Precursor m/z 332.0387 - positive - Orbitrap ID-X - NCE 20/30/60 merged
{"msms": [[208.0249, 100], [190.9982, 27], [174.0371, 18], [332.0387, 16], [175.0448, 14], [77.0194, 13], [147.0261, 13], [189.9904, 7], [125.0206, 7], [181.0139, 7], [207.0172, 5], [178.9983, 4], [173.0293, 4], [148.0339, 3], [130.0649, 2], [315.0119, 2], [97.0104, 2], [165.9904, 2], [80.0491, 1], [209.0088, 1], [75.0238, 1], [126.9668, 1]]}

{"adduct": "[M+H-H2O]+", "formula": "C14H14F3NO2S2", "smiles": "O=C(CCC(F)(F)F)NCC(O)c1ccc(-c2ccsc2)s1"}
